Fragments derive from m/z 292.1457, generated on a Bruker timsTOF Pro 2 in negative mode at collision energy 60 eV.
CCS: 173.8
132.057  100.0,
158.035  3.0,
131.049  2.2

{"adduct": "[M-H]-", "formula": "C18H19N3O", "precursor_ion": "C18H18N3O-", "fragments": "158.035 C8H4N3O-, 132.057 C7H6N3-", "smiles": "Cc1ccc(CCC(=O)Nc2nc3ccccc3[nH]2)c(C)c1"}
